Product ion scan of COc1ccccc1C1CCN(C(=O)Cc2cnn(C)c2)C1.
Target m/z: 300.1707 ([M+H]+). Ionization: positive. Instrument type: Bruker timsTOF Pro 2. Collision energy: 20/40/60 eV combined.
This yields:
m/z;rel_int;assignment
91.054;12;C7H7+
95.061;75;C5H7N2+
105.070;3;C8H9+
107.049;3;C7H7O+
121.065;7;C8H9O+
123.056;17;C6H7N2O+
129.070;3;C10H9+
131.050;5;C9H7O+
146.073;7;C8H8N3+
161.097;21;C11H13O+
178.123;41;C11H16NO+
300.171;100;C17H22N3O2+
CCS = 174.8
